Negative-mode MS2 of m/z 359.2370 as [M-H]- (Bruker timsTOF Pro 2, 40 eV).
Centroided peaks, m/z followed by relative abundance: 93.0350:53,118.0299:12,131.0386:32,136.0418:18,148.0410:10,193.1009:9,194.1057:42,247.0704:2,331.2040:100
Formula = C21H32N2O3
Smiles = c1(OCC)ccccc1C(=O)NC(C(=O)NC1CCCCCC1)C(C)C
